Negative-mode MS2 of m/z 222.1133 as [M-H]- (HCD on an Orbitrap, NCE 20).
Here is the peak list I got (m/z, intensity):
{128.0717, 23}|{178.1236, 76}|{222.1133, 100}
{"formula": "C12H17NO3", "neutral_losses": "CO2 (carbon dioxide) to 178.1236", "rdbe": "5", "smiles": "O=C(O)C1CCCN(C(=O)C2CC=CC2)C1", "name": "1-(cyclopent-3-ene-1-carbonyl)piperidine-3-carboxylic acid"}
